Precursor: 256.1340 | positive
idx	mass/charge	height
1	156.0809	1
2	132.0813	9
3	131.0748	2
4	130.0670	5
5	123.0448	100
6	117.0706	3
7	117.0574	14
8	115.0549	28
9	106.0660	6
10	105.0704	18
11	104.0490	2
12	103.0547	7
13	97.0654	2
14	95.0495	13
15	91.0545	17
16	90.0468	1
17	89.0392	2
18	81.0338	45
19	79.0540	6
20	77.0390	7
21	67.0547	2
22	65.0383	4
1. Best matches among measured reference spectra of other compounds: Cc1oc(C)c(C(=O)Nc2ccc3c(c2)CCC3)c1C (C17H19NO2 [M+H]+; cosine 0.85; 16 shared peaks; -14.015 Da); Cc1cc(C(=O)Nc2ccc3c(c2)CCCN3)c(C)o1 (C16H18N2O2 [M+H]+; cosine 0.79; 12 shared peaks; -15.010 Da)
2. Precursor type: [M+H]+
3. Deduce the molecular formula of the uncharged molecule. C16H17NO2
4. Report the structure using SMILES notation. Cc1cc(C(=O)Nc2ccc3c(c2)CCC3)c(C)o1
5. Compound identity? N-(2,3-dihydro-1H-inden-5-yl)-2,5-dimethylfuran-3-carboxamide
6. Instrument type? Bruker timsTOF Pro 2
7. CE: 60 eV
8. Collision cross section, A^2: 163.1
